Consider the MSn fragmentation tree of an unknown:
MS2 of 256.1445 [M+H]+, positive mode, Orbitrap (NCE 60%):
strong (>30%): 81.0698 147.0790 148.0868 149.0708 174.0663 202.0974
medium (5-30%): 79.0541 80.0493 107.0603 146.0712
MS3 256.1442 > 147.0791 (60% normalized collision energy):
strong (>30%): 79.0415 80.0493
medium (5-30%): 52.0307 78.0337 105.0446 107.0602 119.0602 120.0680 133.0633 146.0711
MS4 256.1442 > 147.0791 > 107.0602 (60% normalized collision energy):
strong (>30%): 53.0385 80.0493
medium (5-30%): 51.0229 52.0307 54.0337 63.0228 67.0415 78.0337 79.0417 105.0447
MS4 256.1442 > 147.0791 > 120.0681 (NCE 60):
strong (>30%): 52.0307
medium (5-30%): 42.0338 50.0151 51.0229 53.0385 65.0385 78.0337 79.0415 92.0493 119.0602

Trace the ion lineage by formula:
C15H18N3O+ -(C7H9O)-> C8H9N3+ -(C2H2N)-> C6H7N2+
C15H18N3O+ -(C7H9O)-> C8H9N3+ -(CHN)-> C7H8N2+
Determine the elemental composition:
C15H17N3O
What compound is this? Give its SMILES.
Cc1nc2ccc(NC(=O)C3CC4CC4C3)cc2[nH]1
